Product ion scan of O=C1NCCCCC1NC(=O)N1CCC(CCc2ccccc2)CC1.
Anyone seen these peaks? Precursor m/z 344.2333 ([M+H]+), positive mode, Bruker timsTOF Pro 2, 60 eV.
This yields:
m/z, Relative intensity, annotation
84.081, 18, C5H10N+
91.055, 100, C7H7+
105.070, 7, C8H9+
115.055, 11, C9H7+
117.071, 38, C9H9+
131.086, 15, C10H11+
155.082, 10, C7H11N2O2+
190.159, 19, C13H20N+
Ion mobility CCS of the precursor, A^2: 192.2
